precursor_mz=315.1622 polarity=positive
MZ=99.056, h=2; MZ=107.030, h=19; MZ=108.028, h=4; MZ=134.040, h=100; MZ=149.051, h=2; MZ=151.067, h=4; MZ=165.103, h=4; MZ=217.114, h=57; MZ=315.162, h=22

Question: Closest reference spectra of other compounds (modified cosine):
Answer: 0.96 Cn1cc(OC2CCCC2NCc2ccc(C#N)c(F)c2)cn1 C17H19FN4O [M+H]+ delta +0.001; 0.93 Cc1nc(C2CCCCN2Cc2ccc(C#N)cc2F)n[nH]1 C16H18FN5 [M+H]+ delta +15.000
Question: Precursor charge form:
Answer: [M+H]+
Question: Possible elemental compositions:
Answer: C11H27ClN4O2S (+1.9 ppm), C17H19FN4O (+2.0 ppm), C18H28Cl2 (-6.0 ppm), C13H28Cl2N2O2 (+6.8 ppm), C12H22N6O2S (+7.7 ppm); 35 CHNOPSFCl formulas within 10 ppm
Question: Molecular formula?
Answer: C17H19FN4O
Question: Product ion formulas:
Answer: 217.114 C13H14FN2+, 165.103 C9H13N2O+, 151.067 C8H8FN2+, 134.040 C8H5FN+, 107.030 C7H4F+
Question: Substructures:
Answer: secondary amine; nitrile; benzene ring; pyrazole; aryl fluoride
Question: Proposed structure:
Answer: Cn1cc(OC2CCCC2NCc2ccc(C#N)cc2F)cn1
Question: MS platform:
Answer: Bruker timsTOF Pro 2
Question: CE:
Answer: stepped 20/40/60 eV
Question: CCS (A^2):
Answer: 180.1
